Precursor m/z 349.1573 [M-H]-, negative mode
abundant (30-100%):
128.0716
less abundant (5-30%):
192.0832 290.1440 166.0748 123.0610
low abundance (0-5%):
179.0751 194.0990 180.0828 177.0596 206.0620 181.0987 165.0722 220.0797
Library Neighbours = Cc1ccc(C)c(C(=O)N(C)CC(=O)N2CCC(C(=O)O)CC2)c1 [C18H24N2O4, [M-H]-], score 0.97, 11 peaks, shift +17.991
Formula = C18H23FN2O4
Smiles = Cc1cc(C(=O)N(C)CC(=O)N2CCC(C(=O)O)CC2)cc(C)c1F
Instrument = Bruker timsTOF Pro 2
Collision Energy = 40 eV
Ccs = 185.9
